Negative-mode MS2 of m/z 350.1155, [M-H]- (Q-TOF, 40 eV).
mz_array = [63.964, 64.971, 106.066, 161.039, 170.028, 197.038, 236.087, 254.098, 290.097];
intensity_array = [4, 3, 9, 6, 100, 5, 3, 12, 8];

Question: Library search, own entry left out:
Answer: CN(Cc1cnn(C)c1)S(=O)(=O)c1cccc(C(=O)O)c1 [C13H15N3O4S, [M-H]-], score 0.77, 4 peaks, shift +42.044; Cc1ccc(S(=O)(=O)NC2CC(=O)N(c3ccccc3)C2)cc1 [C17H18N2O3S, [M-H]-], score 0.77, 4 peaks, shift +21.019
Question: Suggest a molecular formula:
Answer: C14H20F3N3O2S
Question: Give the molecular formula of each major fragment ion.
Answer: 254.098 C11H16N3O2S-, 170.028 C7H8NO2S-, 106.066 C7H8N-
Question: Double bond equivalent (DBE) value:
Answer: 5
Question: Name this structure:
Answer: 1,1,1-trifluoro-N-{1-[(pyridin-2-yl)methyl]piperidin-4-yl}propane-2-sulfonamide
Question: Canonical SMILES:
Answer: CC(C(F)(F)F)S(=O)(=O)NC1CCN(Cc2ccccn2)CC1
